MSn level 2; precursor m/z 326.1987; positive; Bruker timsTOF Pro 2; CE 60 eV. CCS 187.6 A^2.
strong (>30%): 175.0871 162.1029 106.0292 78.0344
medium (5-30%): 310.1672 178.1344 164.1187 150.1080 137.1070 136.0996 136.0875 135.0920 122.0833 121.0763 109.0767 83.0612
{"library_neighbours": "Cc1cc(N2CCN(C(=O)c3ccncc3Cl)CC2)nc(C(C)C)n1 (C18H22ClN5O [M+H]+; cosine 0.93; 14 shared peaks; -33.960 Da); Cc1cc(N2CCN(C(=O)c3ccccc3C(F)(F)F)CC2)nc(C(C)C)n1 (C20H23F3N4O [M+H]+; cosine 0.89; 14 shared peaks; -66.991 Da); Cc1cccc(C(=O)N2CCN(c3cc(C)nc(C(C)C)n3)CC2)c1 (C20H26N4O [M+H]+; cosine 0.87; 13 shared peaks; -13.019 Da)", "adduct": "[M+H]+", "neutral_mass": "325.1903", "formula": "C18H23N5O", "fragments": "175.0871 C10H11N2O+; 106.0292 C6H4NO+; 78.0344 C5H4N+", "name": "4-methyl-2-(propan-2-yl)-6-[4-(pyridine-4-carbonyl)piperazin-1-yl]pyrimidine", "smiles": "Cc1cc(N2CCN(C(=O)c3ccncc3)CC2)nc(C(C)C)n1"}
